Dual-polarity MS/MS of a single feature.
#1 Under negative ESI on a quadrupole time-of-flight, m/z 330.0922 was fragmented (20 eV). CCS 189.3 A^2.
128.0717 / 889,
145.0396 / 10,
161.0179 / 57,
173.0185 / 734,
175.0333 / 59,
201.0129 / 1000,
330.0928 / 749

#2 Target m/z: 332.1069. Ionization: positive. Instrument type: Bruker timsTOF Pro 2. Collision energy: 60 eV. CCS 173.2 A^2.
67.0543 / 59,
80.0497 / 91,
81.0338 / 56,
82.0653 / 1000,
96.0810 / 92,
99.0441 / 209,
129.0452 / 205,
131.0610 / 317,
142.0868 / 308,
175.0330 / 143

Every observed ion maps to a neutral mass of 331.0995 from 330.0922 as [M-H]-; 331.0996 from 332.1069 as [M+H]+.
- Deduce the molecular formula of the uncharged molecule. C16H17N3O3S
- Which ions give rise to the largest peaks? from the [M+H]+ precursor, 142.0868 C7H12NO2+; 131.0610 C8H7N2+; 129.0452 C8H5N2+; 99.0441 C5H7O2+; 82.0653 C5H8N+
- Structure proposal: O=C(O)C1CCN(C(=O)CSc2ncnc3ccccc23)CC1
